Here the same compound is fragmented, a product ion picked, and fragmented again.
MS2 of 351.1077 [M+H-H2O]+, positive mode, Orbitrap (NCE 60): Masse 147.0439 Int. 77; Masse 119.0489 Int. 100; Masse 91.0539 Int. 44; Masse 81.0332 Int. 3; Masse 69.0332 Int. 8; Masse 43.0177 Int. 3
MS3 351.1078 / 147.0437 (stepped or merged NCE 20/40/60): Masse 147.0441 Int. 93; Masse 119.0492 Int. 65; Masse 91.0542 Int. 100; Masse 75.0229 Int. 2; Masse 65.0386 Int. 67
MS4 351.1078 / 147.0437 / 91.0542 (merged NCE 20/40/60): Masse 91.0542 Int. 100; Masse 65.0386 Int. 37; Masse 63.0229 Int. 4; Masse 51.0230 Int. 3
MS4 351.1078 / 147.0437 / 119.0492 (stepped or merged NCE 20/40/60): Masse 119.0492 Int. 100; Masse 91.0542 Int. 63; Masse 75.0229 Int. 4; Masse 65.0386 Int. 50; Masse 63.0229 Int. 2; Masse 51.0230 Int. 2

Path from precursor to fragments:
C17H19O8+, minus C8H12O6 gives C9H7O2+, minus C2O2 gives C7H7+
C17H19O8+, minus C8H12O6 gives C9H7O2+, minus CO gives C8H7O+
Formula: C17H20O9
Smiles: c1cc(C=CC(=O)OC2C(O)OC(CO)C(O)C2OC(C)=O)ccc1O
Name: [4-acetyloxy-2,5-dihydroxy-6-(hydroxymethyl)oxan-3-yl] (E)-3-(4-hydroxyphenyl)prop-2-enoate
